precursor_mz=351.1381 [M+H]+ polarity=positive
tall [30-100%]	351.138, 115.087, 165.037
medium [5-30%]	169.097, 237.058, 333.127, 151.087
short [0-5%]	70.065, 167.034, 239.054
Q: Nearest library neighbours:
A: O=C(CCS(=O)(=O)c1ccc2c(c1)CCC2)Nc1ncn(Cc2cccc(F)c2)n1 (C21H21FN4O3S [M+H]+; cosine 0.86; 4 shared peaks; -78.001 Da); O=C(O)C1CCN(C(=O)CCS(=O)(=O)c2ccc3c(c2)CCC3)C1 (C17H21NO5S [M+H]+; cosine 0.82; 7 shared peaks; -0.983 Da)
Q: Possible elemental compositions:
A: C17H22N2O4S (+2.3 ppm), C12H26ClF2N2O3P (-8.4 ppm), C13H24FN4O2PS (-9.5 ppm); 82 CHNOPSFCl formulas within 10 ppm
Q: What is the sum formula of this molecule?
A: C17H22N2O4S
Q: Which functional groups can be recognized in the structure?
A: amide, lactam, sulfone, benzene ring
Q: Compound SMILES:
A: C1CCc2cc(S(=O)(=O)CCC(=O)NC3CCCNC3=O)ccc21
Q: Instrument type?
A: Bruker timsTOF Pro 2
Q: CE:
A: 20 eV
Q: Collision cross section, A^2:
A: 183.6
